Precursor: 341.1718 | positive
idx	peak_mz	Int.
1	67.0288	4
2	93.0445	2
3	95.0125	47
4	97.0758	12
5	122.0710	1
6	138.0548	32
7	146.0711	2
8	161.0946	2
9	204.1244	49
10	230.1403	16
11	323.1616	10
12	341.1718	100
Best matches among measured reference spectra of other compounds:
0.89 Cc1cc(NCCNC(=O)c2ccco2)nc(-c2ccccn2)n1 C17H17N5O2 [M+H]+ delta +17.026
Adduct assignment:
[M+H]+
Chemical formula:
C17H20N6O2
Q: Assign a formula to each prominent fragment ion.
323.1616 C17H19N6O+; 230.1403 C12H16N5+; 204.1244 C10H14N5+; 138.0548 C7H8NO2+; 97.0758 C5H9N2+; 95.0125 C5H3O2+; 67.0288 C3H3N2+
Losses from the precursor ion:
H2O (water) to 323.1616
Report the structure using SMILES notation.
Cc1cc(C)n(-c2cc(NCCNC(=O)c3ccco3)nc(C)n2)n1
Instrument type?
Orbitrap ID-X
Collision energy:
NCE 20/45/60 merged
